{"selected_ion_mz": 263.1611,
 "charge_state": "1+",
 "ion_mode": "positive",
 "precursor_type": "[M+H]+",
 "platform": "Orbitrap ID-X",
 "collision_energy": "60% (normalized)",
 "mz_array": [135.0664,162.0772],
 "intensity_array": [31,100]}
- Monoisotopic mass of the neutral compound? 262.1542
- What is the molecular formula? C12H18N6O
- Interpreted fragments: 162.0772 C7H8N5+
- Present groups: amide; imidazole; pyrimidine
- SMILES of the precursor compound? CC(Nc1ncnc2nc[nH]c12)C(=O)NC(C)(C)C
